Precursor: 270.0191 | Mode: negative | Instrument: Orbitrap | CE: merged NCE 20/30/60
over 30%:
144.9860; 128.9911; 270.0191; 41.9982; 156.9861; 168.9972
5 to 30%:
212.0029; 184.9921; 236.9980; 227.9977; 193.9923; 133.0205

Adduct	[M-H]-
Formula	C9H7ClFN5O2
Smiles	Nc1nonc1C(=Nc1ccc(F)c(Cl)c1)NO
